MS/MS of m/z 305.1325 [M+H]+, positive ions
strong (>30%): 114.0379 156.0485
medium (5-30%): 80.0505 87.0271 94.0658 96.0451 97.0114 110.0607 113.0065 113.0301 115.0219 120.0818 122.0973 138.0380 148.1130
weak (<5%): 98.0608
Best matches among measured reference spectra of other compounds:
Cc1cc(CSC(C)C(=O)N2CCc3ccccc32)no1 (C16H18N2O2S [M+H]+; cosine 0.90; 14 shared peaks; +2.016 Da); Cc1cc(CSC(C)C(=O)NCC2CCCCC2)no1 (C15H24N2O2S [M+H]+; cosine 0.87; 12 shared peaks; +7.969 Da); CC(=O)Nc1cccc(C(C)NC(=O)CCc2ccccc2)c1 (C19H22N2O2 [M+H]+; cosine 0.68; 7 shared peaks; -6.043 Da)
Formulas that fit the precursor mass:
C14H14F2N6 (+1.4 ppm), C16H20N2O2S (+2.2 ppm), C13H18F6O (-3.2 ppm), C8H19ClF2N6O2 (+8.6 ppm); 42 CHNOPSFCl formulas within 10 ppm
Formula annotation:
C16H20N2O2S
Q: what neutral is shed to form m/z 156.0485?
C9H11NO
Structure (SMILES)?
CCN(C(=O)C(C)SCc1cc(C)on1)c1ccccc1
Which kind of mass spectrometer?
Bruker timsTOF Pro 2
Energy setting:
40 eV
Collision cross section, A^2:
169.0
